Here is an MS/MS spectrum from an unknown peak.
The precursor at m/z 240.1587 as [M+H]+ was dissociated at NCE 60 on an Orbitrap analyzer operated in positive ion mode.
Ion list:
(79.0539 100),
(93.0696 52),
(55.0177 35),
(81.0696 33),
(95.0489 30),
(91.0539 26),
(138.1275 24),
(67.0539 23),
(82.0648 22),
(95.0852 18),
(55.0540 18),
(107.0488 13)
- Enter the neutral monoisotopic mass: 239.1521
- Precursor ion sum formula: C13H22NO3+
- Peak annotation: 95.0489 C6H7O+, 93.0696 C7H9+, 81.0696 C6H9+, 79.0539 C6H7+, 55.0177 C3H3O+
- Fragment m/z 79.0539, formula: C6H7+
- Precursor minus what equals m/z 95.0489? C7H15NO2
- Which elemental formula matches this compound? C13H21NO3
- Compute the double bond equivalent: 4
- What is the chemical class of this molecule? Amino acids, peptides, and analogues
- Functional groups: carboxylic acid, amide
- Write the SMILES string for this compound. CCCC=CC=CCC(CC(=O)O)NC(C)=O
- Identify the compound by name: (5E,7E)-3-acetamidoundeca-5,7-dienoic acid
